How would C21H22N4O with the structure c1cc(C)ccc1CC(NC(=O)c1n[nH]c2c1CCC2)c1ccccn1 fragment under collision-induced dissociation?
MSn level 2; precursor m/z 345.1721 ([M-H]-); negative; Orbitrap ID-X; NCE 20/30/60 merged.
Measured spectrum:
Faint [below 5%]:
237.1025 [C15H13N2O-], 78.0106, 52.0189
Moderate [5-30%]:
41.9980 [CNO-], 107.0609 [C6H7N2-]
Intense [above 30% of base peak]:
150.0666 [C7H8N3O-], 345.1715 [C21H21N4O-], 240.1009 [C13H12N4O-]
